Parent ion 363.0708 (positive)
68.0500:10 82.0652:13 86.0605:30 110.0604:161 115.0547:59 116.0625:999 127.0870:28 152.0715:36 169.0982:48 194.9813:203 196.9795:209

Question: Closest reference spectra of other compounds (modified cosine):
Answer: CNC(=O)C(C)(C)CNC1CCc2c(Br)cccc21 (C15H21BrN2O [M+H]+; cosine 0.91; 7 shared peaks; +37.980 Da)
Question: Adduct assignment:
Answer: [M+H]+
Question: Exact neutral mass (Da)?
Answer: 362.0630
Question: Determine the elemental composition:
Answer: C17H19BrN2O2
Question: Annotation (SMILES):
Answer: Cc1noc(C)c1CCC(=O)NC1CCc2c(Br)cccc21
Question: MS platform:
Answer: Bruker timsTOF Pro 2
Question: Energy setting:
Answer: 40 eV
Question: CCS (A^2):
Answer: 176.6
